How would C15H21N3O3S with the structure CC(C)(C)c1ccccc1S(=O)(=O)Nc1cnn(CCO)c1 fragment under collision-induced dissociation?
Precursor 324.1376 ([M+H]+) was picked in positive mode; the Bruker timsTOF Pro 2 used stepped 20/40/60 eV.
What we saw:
LARGE: 324.138 [C15H22N3O3S+],126.067 [C5H8N3O+],96.056 [C4H6N3+] | MEDIUM: 99.056,72.044,69.045 [C3H5N2+] | SMALL: 100.063,91.055
CCS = 180.2
